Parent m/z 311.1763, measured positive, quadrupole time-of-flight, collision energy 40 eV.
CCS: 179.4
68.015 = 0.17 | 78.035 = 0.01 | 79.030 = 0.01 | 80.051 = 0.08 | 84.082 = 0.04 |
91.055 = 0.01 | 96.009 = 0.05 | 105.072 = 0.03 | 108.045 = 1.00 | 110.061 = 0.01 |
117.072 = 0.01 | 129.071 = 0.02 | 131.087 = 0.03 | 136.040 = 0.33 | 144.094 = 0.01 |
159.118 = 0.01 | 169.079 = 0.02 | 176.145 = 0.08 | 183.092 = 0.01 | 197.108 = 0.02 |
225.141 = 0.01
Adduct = [M+H]+
Neutral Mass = 310.1681
Candidate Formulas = C16H23FN2O3 (-0.8 ppm), C19H22N2O2 (+2.9 ppm), C11H26N4O4S (+5.0 ppm), C14H28FO4P (-6.1 ppm); 25 CHNOPSFCl formulas within 10 ppm
Formula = C19H22N2O2
Fragments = 136.040 C7H6NO2+; 108.045 C6H6NO+; 68.015 C3H2NO+
Smiles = Cc1ccccc1C1CCN(C(=O)c2conc2C2CC2)CC1
